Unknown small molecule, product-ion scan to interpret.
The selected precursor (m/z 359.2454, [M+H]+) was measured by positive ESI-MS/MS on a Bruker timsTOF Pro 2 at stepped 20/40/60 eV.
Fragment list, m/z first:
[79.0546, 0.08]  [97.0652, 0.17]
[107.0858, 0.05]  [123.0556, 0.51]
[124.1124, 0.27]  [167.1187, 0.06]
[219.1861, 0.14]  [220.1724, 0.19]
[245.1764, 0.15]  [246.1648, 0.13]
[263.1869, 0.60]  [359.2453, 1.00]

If [M+H]+ is correct, the neutral compound is 359.2454 - 1.0073 = 358.2381 Da.
10 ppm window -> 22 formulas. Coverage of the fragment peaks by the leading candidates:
C20H30N4O2 +3.5 ppm, 86%
C17H34N4O2S -5.9 ppm, 62%
C13H27FN10O +7.8 ppm, 86%
Result: C20H30N4O2 (+3.5 ppm, RDBE 8). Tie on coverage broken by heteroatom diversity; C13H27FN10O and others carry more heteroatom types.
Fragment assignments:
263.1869 C14H23N4O+, loss of C6H8O
245.1764 C14H21N4+, loss of C6H10O2
219.1861 C14H23N2+, loss of C6H8N2O2
167.1187 C9H15N2O+, loss of C11H16N2O
124.1124 C8H14N+, loss of C12H17N3O2
123.0556 C6H7N2O+, loss of C14H24N2O
107.0858 C8H11+, loss of C12H20N4O2
97.0652 C6H9O+, loss of C14H22N4O
79.0546 C6H7+, loss of C14H24N4O2
Answer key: N-{[6-(2-ethylcyclopropanecarbonyl)-6-azaspiro[3.4]octan-7-yl]methyl}-1,4-dimethyl-1H-pyrazole-5-carboxamide (C20H30N4O2); SMILES CCC1CC1C(=O)N1CC2(CCC2)CC1CNC(=O)c1c(C)cnn1C
